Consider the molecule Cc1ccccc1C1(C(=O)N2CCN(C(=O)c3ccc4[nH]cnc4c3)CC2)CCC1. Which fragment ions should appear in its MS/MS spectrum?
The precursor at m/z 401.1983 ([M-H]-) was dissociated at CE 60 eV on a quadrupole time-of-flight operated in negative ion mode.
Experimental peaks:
116.0378 412
117.0456 172
172.0521 337
186.0668 145
227.0940 999
229.1101 174
373.1673 307
CCS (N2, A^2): 204.7
